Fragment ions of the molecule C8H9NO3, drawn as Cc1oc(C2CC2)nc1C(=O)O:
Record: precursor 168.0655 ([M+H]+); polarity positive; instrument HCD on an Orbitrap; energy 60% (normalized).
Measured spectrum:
big peaks [>30%] at m/z 43.0177 53.0383 80.0491 [C5H6N+] 108.0441 [C6H6NO+].
small peaks [<5%] at m/z 51.0227 96.0440 [C5H6NO+].
